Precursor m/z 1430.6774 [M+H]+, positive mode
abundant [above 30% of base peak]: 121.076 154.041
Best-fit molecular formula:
C70H92ClN17O14
Determine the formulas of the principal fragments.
121.076 C7H9N2+
Functional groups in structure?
amide; phenol; alcohol; urea; guanidine; benzene ring; pyridine
Proposed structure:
CC(=O)NC(Cc1ccc2ccccc2c1)C(=O)NC(Cc1ccc(Cl)cc1)C(=O)NC(Cc1cccnc1)C(=O)NC(CO)C(=O)NC(Cc1ccc(O)cc1)C(=O)NC(CCCNC(N)=O)C(=O)NC(CC(C)C)C(=O)NC(CCCNC(=N)N)C(=O)N1CCCC1C(=O)NC(C)C(N)=O
Which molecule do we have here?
Cetrorelix (Acetate)
Instrument:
Orbitrap ID-X
CE:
60% (normalized)
